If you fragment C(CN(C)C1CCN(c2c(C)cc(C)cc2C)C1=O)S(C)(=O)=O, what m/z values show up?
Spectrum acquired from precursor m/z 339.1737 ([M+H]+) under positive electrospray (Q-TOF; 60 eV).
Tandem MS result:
(72.0820; 37);(91.0542; 28);(119.0865; 100);(131.0736; 65);(132.0812; 30);(134.0970; 36);(146.0969; 66);(148.1129; 81);(158.0972; 61);(159.1041; 31);
(160.0766; 55);(202.1233; 73)
